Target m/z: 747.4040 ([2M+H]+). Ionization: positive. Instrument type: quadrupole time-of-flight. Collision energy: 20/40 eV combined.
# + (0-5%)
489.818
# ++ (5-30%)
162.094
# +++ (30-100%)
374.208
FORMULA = C20H27N3O4
PRECURSOR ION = C40H55N6O8+
SMILES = O=C(NC1CCCOC1c1ccncc1)C1CCC(C(=O)N2CCCC2)O1
